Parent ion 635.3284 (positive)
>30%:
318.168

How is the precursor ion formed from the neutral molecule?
[2M+H]+
Best-fit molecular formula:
C14H19N7O2
Any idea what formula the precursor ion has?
C28H39N14O4+
Major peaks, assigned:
318.168 C14H20N7O2+
Structure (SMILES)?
CN(C)c1ccc(NC(=O)N2CC(O)C(n3ccnn3)C2)cn1
Instrument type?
Bruker timsTOF Pro 2
Collision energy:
20 eV
Collision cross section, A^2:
290.6
